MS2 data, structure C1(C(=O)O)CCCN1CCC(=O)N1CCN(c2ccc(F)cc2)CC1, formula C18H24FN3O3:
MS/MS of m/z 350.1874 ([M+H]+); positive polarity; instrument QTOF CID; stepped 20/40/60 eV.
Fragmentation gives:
pic 70.066 intensité 6 | pic 100.076 intensité 49 | pic 128.071 intensité 82 | pic 181.114 intensité 5 | pic 207.093 intensité 2 | pic 235.124 intensité 8 | pic 304.183 intensité 13 | pic 350.188 intensité 100
CCS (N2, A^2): 182.8
